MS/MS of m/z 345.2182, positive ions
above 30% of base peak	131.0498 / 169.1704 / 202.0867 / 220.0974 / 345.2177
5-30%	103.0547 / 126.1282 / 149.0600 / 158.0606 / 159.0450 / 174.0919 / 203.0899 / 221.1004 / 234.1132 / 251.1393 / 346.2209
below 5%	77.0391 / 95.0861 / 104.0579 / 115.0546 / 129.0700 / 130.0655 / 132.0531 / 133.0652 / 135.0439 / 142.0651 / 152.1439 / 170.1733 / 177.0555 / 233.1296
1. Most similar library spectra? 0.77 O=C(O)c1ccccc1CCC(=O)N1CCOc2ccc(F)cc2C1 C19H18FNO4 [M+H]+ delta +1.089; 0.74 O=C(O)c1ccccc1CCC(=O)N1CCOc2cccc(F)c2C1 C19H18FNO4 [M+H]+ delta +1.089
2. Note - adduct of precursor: [M+H]+
3. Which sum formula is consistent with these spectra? C20H28N2O3
4. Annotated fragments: 220.0974 C12H14NO3+, 202.0867 C12H12NO2+, 169.1704 C10H21N2+, 131.0498 C9H7O+, 103.0547 C8H7+
5. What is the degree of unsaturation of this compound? 8
6. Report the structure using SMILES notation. CN1CCN(C(=O)CCc2ccccc2C(=O)O)C2(CCCCC2)C1
7. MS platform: Bruker timsTOF Pro 2
8. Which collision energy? 20/40/60 eV combined
